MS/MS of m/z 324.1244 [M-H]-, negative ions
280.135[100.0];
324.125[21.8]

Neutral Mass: 325.1314
Formula: C19H19NO4
Smiles: COc1cccc(-c2ccc(CNC(=O)C3(C(=O)O)CC3)cc2)c1
Instrument: Bruker timsTOF Pro 2
Collision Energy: 20 eV
Ccs: 193.5
